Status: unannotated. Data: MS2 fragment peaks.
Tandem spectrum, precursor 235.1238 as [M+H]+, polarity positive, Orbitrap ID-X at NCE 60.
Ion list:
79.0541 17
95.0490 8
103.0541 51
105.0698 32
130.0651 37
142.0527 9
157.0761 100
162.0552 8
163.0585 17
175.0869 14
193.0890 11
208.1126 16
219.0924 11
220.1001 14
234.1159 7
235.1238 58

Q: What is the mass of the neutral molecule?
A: 234.1157
Q: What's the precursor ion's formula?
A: C16H15N2+
Q: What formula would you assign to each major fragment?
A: 220.1001 C15H12N2+; 219.0924 C15H11N2+; 157.0761 C10H9N2+; 142.0527 C9H6N2+; 79.0541 C6H7+
Q: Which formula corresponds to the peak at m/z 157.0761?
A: C10H9N2+
Q: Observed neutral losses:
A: CH3 (a methyl radical) to 220.1001, C6H6 (benzene) to 157.0761
Q: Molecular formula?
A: C16H14N2
Q: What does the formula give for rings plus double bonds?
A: 11
Q: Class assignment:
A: Diazanaphthalenes / Benzodiazines
Q: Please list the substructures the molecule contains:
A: benzene ring
Q: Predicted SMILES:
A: Cc1cc2ncc(-c3ccccc3)nc2cc1C
Q: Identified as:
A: 6,7-Dimethyl-2-phenylquinoxaline
